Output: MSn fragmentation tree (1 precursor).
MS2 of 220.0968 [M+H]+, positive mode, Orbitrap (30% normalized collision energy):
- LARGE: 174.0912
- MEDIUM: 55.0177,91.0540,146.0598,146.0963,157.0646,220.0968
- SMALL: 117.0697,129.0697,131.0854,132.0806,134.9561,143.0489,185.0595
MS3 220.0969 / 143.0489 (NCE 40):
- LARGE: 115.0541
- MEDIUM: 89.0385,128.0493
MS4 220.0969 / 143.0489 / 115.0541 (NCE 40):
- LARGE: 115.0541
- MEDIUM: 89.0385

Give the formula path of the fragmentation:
C12H14NO3+, minus C2H7NO2 gives C10H7O+, minus CO gives C9H7+
formula: C12H13NO3
smiles: O=C1CCC(C(=O)O)(c2ccccc2)CN1
